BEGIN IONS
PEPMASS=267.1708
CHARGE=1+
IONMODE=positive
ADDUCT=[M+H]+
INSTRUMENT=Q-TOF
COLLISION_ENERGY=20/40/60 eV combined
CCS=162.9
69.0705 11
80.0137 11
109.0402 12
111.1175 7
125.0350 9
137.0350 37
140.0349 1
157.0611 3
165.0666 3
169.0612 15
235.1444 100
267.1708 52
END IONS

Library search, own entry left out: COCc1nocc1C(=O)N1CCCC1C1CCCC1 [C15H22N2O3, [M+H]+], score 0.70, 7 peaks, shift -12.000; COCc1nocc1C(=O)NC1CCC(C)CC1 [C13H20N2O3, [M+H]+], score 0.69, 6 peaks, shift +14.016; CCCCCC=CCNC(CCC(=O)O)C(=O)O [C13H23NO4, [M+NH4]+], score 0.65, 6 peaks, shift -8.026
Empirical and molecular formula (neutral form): C14H22N2O3
Fragment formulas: 235.1444 C13H19N2O2+; 169.0612 C7H9N2O3+; 137.0350 C6H5N2O2+
functional_groups: ester, methoxy, tertiary amine, pyrrolidine
Report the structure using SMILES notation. COC(=O)c1cnoc1CN1CCCC1C(C)(C)C
